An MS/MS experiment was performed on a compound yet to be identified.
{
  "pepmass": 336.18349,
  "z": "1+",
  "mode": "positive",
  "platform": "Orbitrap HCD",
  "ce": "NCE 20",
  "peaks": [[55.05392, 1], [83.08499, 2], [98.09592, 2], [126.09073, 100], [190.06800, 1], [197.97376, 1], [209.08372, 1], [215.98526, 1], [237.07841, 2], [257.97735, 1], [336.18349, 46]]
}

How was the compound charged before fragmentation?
[M+H]+
Neutral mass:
335.1764
Any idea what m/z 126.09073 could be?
C7H12NO+
Which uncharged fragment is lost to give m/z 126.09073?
C11H15ClN2
What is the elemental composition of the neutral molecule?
C18H26ClN3O
Predicted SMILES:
Cc1ccc(N2CCN(C(=O)N3CCCCCC3)CC2)cc1Cl
